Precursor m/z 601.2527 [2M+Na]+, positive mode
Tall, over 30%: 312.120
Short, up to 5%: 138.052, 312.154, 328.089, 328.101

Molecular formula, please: C16H19NO4. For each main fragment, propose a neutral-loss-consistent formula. 312.120 C16H19NNaO4+. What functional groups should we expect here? carboxylic acid, amide, benzene ring, pyrrolidine. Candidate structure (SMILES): O=C(O)C1CCCN1C(=O)COc1ccc2c(c1)CCC2. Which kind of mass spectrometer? Bruker timsTOF Pro 2. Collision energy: 40 eV. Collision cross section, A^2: 226.2.
